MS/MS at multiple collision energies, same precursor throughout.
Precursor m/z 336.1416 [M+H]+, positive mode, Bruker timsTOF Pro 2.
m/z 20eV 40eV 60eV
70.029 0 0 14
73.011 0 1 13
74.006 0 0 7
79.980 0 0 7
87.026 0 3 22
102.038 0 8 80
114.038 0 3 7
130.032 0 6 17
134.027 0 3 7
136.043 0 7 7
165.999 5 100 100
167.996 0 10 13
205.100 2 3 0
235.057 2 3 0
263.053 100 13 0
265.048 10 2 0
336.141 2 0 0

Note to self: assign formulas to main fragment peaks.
263.053 C9H15N2O3S2+, 130.032 C5H8NOS+, 102.038 C4H8NS+, 87.026 C4H7S+, 73.011 C3H5S+, 70.029 C3H4NO+
Neutral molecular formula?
C13H25N3O3S2
Write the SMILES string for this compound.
CCN(CC)S(=O)(=O)N1CCCC1C(=O)N1CCSCC1
